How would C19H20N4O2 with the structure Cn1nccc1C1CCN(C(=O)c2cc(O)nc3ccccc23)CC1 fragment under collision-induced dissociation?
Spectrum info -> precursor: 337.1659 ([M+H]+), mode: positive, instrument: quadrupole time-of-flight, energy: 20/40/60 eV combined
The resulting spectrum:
ABUNDANT [30-100%] at m/z 116.0507 / 337.1669.
LESS ABUNDANT [5-30%] at m/z 144.0455 / 172.0404.
LOW ABUNDANCE [0-5%] at m/z 89.0396 / 128.0506 / 146.0613.
